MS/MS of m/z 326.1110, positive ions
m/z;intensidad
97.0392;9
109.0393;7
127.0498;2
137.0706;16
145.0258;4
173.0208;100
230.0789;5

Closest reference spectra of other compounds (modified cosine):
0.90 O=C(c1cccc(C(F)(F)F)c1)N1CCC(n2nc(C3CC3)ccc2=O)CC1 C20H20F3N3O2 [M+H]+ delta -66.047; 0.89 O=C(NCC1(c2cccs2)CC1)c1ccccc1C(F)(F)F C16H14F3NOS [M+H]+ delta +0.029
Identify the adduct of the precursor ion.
[M+H]+
MolecularFormula:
C15H14F3N3O2
Deduced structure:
O=C(NCCCn1ncccc1=O)c1ccc(C(F)(F)F)cc1
Instrument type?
Orbitrap ID-X
Which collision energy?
NCE 60
